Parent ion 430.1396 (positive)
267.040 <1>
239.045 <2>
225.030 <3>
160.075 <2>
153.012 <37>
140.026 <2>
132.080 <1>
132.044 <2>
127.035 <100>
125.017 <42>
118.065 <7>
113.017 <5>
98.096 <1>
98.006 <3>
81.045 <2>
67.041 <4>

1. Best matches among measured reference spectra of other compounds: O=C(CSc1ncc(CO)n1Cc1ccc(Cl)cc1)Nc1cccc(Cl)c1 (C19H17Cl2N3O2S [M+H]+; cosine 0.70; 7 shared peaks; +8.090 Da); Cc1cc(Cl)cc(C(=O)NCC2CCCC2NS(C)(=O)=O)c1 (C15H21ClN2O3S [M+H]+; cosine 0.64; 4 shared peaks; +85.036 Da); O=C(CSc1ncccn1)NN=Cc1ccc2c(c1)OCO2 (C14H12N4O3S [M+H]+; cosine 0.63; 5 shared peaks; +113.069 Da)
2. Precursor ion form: [M+H]+
3. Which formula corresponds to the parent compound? C22H21F2N3O2S
4. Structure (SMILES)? O=C(CSc1ncc(CO)n1Cc1c(F)cccc1F)N1CCCc2ccccc21
5. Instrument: Orbitrap ID-X
6. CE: 60% (normalized)
